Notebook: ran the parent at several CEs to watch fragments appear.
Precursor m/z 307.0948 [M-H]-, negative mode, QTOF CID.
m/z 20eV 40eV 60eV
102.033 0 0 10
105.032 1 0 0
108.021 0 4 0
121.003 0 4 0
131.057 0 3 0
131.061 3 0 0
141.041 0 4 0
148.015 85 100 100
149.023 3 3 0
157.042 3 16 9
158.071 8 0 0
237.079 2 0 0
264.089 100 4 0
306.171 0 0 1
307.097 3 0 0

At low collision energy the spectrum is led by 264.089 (C14H10N5O-); at high energy, 148.015 (C6H2N3O2-) takes over.
Q: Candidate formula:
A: C15H12N6O2
Q: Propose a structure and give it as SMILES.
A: NC(=O)c1nccnc1C(=O)Nc1cnn(-c2ccccc2)c1
